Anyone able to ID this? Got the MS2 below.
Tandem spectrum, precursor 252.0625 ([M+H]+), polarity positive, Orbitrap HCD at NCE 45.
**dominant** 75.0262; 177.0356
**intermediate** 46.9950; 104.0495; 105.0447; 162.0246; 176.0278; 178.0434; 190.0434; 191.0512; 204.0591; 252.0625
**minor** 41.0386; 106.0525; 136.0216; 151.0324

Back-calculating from [M+H]+, 252.0625 - 1.0073 yields a neutral mass of 251.0552 Da.
Of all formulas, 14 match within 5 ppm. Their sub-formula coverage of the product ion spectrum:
C5H12F3N3O3S +0.3 ppm, 92%
C11H13N3S2 +0.5 ppm, 100%
C10H15ClFNOS +2.1 ppm, 86%
C8H11F2N3O2S +4.9 ppm, 47%
C11H13N3S2 was retained as the molecular formula: +0.5 ppm, RDBE 7, best fragment agreement.
Identify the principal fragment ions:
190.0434 C9H8N3S+, loss of C2H6S
178.0434 C8H8N3S+, loss of C3H6S
177.0356 C8H7N3S+, loss of C3H7S
176.0278 C8H6N3S+, loss of C3H8S
75.0262 C3H7S+, loss of C8H7N3S
Fragments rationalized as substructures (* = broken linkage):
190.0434 *CNc1nc(-c2cccnc2)cs1
178.0434 *Nc1nc(-c2cccnc2)cs1
177.0356 *Nc1nc(-c2cccnc2)cs1
176.0278 *Nc1nc(-c2cccnc2)cs1
Structure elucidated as CSCCNc1nc(-c2cccnc2)cs1; its formula is C11H13N3S2.
